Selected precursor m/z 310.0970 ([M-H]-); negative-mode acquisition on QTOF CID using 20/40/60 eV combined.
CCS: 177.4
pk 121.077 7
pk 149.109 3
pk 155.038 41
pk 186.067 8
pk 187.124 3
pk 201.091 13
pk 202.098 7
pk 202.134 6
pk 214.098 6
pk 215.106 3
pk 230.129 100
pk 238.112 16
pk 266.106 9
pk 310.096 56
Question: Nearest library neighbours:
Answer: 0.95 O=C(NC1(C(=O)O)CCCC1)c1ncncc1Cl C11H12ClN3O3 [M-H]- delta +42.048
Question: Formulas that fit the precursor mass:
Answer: C14H18ClN3O3 (+2.0 ppm), C15H13N5O3 (+7.8 ppm), C17H14FN3O2 (-8.8 ppm); 41 CHNOPSFCl formulas within 10 ppm
Question: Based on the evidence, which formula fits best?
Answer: C14H18ClN3O3
Question: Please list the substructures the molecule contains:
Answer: carboxylic acid, amide, pyrimidine, aryl chloride
Question: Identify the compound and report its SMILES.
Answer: CC(C)c1ncc(Cl)c(C(=O)NC2(C(=O)O)CCCC2)n1
Question: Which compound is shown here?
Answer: 1-[5-chloro-2-(propan-2-yl)pyrimidine-4-amido]cyclopentane-1-carboxylic acid
